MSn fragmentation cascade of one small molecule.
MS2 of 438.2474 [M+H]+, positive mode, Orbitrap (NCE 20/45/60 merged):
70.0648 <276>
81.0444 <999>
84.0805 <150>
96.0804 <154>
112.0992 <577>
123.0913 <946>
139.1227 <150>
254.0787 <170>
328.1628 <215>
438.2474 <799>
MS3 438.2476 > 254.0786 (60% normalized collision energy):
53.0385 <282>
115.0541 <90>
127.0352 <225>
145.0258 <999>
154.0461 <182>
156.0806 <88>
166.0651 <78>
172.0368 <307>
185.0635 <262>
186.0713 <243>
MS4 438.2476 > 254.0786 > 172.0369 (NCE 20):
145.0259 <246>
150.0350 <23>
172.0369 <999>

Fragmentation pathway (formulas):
C22H31F3N5O+ -(C9H20N4)-> C13H11F3NO+ -(C5H6O)-> C8H5F3N+
1. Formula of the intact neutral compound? C22H30F3N5O
2. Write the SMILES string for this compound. CC(C(=O)Nc1ccccc1C(F)(F)F)N1CCCN(Cc2nccn2C(C)C)CC1
